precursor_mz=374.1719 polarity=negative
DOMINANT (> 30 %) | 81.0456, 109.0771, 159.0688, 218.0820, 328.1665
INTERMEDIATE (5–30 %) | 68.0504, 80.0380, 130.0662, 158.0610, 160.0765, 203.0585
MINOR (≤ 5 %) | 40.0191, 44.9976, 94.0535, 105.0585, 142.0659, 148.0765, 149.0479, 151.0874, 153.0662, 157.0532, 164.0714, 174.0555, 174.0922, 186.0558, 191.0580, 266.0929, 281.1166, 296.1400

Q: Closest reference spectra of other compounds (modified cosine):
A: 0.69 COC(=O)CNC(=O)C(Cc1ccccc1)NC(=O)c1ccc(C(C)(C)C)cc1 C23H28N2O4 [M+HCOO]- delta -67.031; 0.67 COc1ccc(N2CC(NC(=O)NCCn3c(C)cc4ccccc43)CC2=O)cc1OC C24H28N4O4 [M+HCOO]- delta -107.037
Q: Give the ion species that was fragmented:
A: [M+HCOO]-
Q: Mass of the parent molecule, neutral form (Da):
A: 329.1739
Q: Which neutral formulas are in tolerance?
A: C18H23N3O3 (-0.7 ppm), C15H27ClF3NO (+1.1 ppm), C14H27F3NO2P (+1.7 ppm), C13H23F4N3O2 (+3.2 ppm); 17 CHNOPSFCl formulas within 5 ppm
Q: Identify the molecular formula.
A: C18H23N3O3
Q: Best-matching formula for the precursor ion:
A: C19H24N3O5-
Q: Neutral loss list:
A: CH2O2 (formic acid from the adduct) to 328.1665
Q: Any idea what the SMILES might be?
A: Cc1nn(CC)cc1C1C(C(=O)OC)=C(C)NC2=C1C(=O)CCC2
Q: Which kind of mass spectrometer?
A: Orbitrap ID-X, MSn scans merged into one pseudo-MS2
Q: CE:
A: NCE 15/20/40/60 merged
